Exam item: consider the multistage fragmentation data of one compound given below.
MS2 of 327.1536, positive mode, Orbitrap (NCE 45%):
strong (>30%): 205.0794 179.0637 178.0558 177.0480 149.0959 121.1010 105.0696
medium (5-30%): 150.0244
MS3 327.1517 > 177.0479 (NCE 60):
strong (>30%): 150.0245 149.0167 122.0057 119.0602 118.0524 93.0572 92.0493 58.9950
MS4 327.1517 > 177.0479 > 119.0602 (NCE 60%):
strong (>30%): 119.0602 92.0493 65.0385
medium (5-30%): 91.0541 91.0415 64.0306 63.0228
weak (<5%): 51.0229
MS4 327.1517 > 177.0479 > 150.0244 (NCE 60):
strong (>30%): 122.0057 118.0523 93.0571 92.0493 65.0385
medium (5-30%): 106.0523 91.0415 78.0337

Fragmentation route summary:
C19H23N2OS+ -(C10H14O)-> C9H9N2S+ -(C2H2S)-> C7H7N2+
C19H23N2OS+ -(C10H14O)-> C9H9N2S+ -(C2H3)-> C7H6N2S+
{"adduct": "[M+H]+", "formula": "C19H22N2OS", "smiles": "CCn1c(SCCOc2ccc(C)c(C)c2)nc2ccccc21"}
